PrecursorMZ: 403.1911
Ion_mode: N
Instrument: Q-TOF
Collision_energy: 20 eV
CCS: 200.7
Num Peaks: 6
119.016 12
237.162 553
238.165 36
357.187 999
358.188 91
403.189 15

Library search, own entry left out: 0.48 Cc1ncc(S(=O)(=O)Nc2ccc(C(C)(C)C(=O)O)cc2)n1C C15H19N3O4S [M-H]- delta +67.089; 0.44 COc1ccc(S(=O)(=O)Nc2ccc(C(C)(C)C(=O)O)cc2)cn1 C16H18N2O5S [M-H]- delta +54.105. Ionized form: [M+HCOO]-. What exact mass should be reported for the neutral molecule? 358.1926. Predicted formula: C17H30N2O4S. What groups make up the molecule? amide; sulfone. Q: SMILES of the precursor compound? CCCC(=O)NCC1CCC(CNC(=O)C2CCCS2(=O)=O)CC1. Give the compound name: 1,1-dioxo-N-{[(1r,4r)-4-(butanamidomethyl)cyclohexyl]methyl}-1lambda6-thiolane-2-carboxamide.
